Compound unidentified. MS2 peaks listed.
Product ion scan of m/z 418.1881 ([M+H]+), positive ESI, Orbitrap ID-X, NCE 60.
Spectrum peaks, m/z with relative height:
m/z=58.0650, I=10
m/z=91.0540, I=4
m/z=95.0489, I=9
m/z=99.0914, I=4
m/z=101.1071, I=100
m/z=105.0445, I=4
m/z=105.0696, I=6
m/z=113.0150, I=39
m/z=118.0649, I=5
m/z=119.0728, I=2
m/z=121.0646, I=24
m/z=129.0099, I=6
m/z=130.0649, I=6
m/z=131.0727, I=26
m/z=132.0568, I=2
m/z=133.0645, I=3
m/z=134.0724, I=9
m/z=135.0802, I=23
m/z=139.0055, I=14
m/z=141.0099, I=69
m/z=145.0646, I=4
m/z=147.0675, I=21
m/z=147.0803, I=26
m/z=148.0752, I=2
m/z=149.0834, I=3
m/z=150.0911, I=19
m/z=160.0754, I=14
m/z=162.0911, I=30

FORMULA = C22H28ClN3O3
SMILES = COc1ccc(C(CNC(=O)COc2ccc(Cl)cc2)N2CCN(C)CC2)cc1
